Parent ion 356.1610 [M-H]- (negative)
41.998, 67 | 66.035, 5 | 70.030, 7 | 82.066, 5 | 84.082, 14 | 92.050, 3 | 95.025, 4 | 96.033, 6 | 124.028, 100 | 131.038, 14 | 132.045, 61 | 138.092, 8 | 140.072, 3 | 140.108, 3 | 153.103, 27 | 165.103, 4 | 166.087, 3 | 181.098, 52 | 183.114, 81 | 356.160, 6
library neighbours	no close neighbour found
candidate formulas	C19H23N3O4 (-1.6 ppm), C13H32N3O2PS2 (+2.6 ppm), C12H20FN9O3 (+2.7 ppm); 26 CHNOPSFCl formulas within 5 ppm
formula	C19H23N3O4
fragments	183.114 C9H15N2O2-, 181.098 C9H13N2O2-, 153.103 C8H13N2O-, 132.045 C8H6NO-, 131.038 C8H5NO-, 124.028 C5H4N2O2-, 84.082 C5H10N-, 41.998 CNO-
groups	amide; lactam; alcohol; benzene ring; piperazine; pyrrolidine
smiles	CC(=O)N1c2ccccc2C2(O)CC3C(=O)NC(CC(C)C)C(=O)N3C12
name	Protubonine A
instrument	Orbitrap ID-X, MSn scans merged into one pseudo-MS2
collision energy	merged NCE 20/30/40/60
